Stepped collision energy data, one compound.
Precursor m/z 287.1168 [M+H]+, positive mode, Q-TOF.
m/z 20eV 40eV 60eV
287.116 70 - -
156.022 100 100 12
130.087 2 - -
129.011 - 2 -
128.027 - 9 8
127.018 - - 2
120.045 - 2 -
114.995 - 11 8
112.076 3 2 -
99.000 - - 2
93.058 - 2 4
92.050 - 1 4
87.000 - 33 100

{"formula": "C13H19ClN2O3", "smiles": "COc1ncc(CN2CC(CO)C(CO)C2)cc1Cl"}
